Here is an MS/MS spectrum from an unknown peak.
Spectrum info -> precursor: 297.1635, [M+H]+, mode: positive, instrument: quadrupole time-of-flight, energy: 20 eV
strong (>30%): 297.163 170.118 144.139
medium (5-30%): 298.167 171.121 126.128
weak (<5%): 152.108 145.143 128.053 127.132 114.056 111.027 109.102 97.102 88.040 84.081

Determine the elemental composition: C15H24N2O2S
Equivalents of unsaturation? 5
Which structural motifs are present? alcohol, urea, piperidine, thiophene
Which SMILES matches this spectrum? CCC1(CO)CCN(C(=O)NCCc2ccsc2)CC1
Proposed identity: 4-ethyl-4-(hydroxymethyl)-N-[2-(thiophen-3-yl)ethyl]piperidine-1-carboxamide
